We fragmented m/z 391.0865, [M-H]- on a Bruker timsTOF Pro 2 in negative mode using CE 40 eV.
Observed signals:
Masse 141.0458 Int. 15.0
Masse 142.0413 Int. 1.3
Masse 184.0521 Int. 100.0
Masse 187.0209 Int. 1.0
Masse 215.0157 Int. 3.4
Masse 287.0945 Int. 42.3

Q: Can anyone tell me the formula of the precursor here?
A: C20H15N4O3S-
Q: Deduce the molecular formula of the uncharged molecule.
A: C20H16N4O3S
Q: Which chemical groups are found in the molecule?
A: carboxylic acid; thioether; benzene ring; pyrimidine
Q: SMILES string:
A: O=C(O)C(C)SCc1nc2ccccc2c2nc(=O)c(-c3ccccc3)nn12
Q: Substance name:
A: 2-[({2-oxo-3-phenyl-2H-[1,2,4]triazino[2,3-c]quinazolin-6-yl}methyl)sulfanyl]propanoic acid
